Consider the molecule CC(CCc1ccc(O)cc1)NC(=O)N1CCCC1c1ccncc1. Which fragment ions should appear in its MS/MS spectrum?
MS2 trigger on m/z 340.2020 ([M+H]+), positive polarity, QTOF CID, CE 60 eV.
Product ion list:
m/z 80.050;100[C5H6N+] 147.092;69[C9H11N2+] 70.065;37[C4H8N+] 107.049;32[C7H7O+] 119.061;14[C7H7N2+] 121.077;14[C7H9N2+] 120.081;13[C8H10N+] 130.065;10[C9H8N+] 145.077;10[C9H9N2+] 132.069;9[C8H8N2+] 94.065;8[C6H8N+] 93.058;8[C6H7N+] 77.039;6[C6H5+] 106.065;6[C7H8N+] 117.057;5[C8H7N+] 104.049;4[C7H6N+]
CCS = 178.8
